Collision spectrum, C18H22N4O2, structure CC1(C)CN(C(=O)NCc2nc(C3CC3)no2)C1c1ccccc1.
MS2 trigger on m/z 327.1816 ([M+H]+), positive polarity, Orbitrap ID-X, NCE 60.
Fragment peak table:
m/z:109.039 | height:100
m/z:105.070 | height:89
m/z:56.013 | height:56
m/z:83.060 | height:43
m/z:91.054 | height:42
m/z:41.039 | height:39
m/z:103.054 | height:23
m/z:131.049 | height:16
